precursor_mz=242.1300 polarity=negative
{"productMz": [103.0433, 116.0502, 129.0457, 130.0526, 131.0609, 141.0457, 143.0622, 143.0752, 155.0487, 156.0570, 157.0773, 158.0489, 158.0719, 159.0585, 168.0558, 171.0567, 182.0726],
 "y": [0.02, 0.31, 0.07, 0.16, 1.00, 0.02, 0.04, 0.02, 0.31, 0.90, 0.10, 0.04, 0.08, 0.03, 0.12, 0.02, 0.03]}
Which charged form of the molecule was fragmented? [M-H]-
Neutral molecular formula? C14H17N3O
What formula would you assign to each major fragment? 168.0558 C10H6N3-; 158.0719 C9H8N3-; 156.0570 C9H6N3-; 131.0609 C8H7N2-; 130.0526 C8H6N2-
Compute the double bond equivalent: 8
What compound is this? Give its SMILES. Cc1ccc2ncnc(NC3(C(C)O)CC3)c2c1
MS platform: Bruker timsTOF Pro 2
CE: 60 eV
Collision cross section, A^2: 159.4
